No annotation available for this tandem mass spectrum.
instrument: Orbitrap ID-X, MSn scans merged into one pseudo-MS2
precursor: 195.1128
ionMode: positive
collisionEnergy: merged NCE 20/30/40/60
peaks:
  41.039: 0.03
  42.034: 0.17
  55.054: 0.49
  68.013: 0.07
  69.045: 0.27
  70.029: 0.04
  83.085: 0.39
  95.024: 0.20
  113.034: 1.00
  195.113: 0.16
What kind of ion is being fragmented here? [M+H]+. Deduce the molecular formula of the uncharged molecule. C10H14N2O2. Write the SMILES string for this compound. n1cc(C(=O)O)cn1C1CCCCC1.
